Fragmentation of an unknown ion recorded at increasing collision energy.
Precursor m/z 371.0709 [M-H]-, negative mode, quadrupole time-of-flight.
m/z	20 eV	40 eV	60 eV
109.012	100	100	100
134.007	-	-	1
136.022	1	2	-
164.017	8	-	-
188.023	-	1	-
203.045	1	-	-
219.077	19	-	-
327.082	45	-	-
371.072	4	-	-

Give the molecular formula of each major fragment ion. 327.082 C17H15N2O3S-; 219.077 C11H11N2O3-; 109.012 C6H5S-. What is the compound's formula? C18H16N2O5S. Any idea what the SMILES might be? COc1ccc(-c2noc(CSc3ccccc3C(=O)O)n2)cc1OC.
